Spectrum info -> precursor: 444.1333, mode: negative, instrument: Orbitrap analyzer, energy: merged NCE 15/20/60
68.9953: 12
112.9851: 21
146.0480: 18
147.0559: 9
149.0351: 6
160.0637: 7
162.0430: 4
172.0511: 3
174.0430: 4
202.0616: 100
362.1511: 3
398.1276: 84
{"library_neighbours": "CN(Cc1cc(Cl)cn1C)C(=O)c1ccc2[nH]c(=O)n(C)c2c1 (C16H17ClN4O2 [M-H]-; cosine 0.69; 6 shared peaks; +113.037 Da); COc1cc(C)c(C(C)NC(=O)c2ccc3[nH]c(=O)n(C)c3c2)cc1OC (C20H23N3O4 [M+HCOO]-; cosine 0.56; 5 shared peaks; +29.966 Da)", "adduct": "[M+HCOO]-", "neutral_mass": "399.1350", "candidate_formulas": "C21H22ClN3O3 (+0.3 ppm), C20H14FN9 (-1.3 ppm), C10H20F2N9O4P (+1.8 ppm), C13H26ClF4N3O2S (-4.9 ppm); 67 CHNOPSFCl formulas within 5 ppm", "formula": "C21H22ClN3O3", "smiles": "C1COCCC1(CNC(=O)c1ccc2[nH]c(=O)n(C)c2c1)c1ccccc1Cl"}
